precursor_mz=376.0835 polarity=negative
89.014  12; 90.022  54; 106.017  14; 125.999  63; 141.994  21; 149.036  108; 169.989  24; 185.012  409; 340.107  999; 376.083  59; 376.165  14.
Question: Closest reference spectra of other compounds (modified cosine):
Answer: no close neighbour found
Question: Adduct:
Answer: [M+Cl]-
Question: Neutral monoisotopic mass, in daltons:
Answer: 341.1142
Question: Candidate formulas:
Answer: C15H20ClN3O4 (-0.4 ppm), C12H23NO8S (-1.0 ppm), C9H12F5N9 (+1.5 ppm), C13H16FN5O5 (+1.6 ppm), C15H23Cl2F2NO (+4.8 ppm); 29 CHNOPSFCl formulas within 5 ppm
Question: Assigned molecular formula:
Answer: C15H20ClN3O4
Question: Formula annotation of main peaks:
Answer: 340.107 C15H19ClN3O4-, 185.012 C7H6ClN2O2-, 149.036 C7H5N2O2-
Question: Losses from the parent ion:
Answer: ClH (hydrogen chloride) to 340.107
Question: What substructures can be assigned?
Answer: ester, methoxy, urea, pyridine, aryl chloride
Question: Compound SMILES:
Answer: COC(=O)c1ncc(NC(=O)NCC2CCCC(C)O2)cc1Cl
Question: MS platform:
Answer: Orbitrap ID-X
Question: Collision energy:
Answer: NCE 15/20/60 merged
